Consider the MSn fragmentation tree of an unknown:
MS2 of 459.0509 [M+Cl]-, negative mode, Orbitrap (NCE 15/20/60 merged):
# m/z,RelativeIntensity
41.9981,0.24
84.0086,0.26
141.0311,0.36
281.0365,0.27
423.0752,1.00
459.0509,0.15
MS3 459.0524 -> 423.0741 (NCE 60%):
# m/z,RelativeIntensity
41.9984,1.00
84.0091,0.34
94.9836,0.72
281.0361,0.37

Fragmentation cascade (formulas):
C18H15ClF3N4O3S- -(ClH)-> C18H14F3N4O3S-
Which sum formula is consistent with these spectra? C18H15F3N4O3S. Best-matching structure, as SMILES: Cc1nn(-c2cccc(C(F)(F)F)c2)c2sc(C(=O)NCC3CNC(=O)O3)cc12.
